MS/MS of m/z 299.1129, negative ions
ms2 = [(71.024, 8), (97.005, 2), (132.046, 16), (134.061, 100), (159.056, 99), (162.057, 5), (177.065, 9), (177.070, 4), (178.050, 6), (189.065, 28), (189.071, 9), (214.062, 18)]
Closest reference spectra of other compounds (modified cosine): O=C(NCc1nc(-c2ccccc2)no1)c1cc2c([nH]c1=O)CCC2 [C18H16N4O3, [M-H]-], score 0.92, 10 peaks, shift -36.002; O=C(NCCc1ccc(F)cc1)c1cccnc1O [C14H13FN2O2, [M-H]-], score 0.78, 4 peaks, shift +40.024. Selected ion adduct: [M-H]-. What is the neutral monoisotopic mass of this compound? 300.1222. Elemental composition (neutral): C15H16N4O3. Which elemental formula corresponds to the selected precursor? C15H15N4O3-. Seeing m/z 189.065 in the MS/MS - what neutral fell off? C5H6N2O. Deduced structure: O=C(NCc1nc(C2CC2)no1)c1cc2c([nH]c1=O)CCC2. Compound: N-[(3-cyclopropyl-1,2,4-oxadiazol-5-yl)methyl]-2-oxo-1H,2H,5H,6H,7H-cyclopenta[b]pyridine-3-carboxamide. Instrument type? Bruker timsTOF Pro 2. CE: 40 eV. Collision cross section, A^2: 179.8.
